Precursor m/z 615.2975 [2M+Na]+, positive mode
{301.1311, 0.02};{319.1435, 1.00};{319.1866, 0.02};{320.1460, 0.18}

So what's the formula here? C15H21FN2O3. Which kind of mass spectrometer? Bruker timsTOF Pro 2. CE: 40 eV. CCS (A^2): 231.9.
